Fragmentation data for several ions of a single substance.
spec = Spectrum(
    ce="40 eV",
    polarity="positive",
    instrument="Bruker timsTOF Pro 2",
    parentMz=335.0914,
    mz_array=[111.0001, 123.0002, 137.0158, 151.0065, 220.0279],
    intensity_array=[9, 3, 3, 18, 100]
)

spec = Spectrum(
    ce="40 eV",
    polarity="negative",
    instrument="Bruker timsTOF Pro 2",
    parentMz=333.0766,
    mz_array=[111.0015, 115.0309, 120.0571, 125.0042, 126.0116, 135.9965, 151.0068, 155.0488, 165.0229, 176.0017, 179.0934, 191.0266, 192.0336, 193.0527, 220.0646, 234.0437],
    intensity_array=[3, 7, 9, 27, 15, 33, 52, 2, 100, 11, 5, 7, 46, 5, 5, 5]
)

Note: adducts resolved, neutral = 334.0841 from 335.0914 as [M+H]+, 334.0839 from 333.0766 as [M-H]-.
FORMULA	C15H15ClN4O3
FRAGMENTS	from the [M+H]+ precursor, 220.0279 C10H7ClN3O+, 111.0001 C6H4Cl+
SMILES	Cc1nn(-c2cccc(Cl)c2)nc1C(=O)N(CC(=O)O)C1CC1
